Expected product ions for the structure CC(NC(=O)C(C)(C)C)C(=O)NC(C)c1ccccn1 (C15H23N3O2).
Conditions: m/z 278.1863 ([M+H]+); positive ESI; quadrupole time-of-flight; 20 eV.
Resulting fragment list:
106.0654	22	C7H8N+
123.0921	100	C7H11N2+
128.1074	23	C7H14NO+
156.1024	15	C8H14NO2+
177.1029	3	C10H13N2O+
278.1867	18	C15H24N3O2+
CCS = 164.7
